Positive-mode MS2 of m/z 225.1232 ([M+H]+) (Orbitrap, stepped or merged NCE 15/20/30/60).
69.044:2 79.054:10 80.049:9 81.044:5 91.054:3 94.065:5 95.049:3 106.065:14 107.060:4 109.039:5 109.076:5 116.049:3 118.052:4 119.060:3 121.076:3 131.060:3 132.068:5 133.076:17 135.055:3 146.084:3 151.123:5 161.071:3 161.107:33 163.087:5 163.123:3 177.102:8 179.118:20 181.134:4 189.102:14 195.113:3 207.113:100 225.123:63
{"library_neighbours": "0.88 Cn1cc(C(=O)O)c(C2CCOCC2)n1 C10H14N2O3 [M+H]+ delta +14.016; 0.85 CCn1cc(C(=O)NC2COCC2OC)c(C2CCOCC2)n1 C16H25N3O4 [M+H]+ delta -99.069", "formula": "C11H16N2O3", "fragments": "207.113 C11H15N2O2+, 189.102 C11H13N2O+, 179.118 C10H15N2O+, 161.107 C10H13N2+, 133.076 C8H9N2+", "smiles": "CCn1cc(C(=O)O)c(C2CCOCC2)n1", "name": "1-ethyl-3-(oxan-4-yl)-1H-pyrazole-4-carboxylic acid"}
